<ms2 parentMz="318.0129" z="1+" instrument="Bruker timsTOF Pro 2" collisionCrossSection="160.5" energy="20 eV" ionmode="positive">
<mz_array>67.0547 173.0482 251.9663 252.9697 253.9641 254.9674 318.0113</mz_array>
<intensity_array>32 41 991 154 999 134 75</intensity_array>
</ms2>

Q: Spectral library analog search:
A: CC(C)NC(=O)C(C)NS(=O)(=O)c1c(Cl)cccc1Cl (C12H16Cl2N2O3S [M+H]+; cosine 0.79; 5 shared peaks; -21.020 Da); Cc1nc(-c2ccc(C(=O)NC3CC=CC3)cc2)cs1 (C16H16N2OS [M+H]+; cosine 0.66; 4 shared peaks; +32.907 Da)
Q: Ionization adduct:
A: [M+H]+
Q: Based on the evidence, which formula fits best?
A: C15H12BrNO2
Q: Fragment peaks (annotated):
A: 251.9663 C10H7BrNO2+, 173.0482 C10H7NO2+, 67.0547 C5H7+
Q: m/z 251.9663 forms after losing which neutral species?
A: C5H6
Q: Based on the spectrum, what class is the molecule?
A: Organoheterocyclic compounds / Pyrrolidines
Q: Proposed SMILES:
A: O=C1C2C3C=CC(C3)C2C(=O)N1c1ccc(Br)cc1
